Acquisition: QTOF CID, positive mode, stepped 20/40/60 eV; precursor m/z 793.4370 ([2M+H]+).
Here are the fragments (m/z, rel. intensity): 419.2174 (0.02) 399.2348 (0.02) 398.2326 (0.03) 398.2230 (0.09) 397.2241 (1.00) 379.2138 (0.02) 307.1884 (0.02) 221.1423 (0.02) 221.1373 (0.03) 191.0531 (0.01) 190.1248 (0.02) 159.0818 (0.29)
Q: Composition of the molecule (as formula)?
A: C22H28N4O3
Q: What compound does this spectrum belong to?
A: 2-methoxy-N-{3-[1-(5,6,7,8-tetrahydronaphthalene-2-carbonyl)piperidin-3-yl]-1H-pyrazol-4-yl}acetamide
Q: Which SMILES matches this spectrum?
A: COCC(=O)Nc1c[nH]nc1C1CCCN(C(=O)c2ccc3c(c2)CCCC3)C1
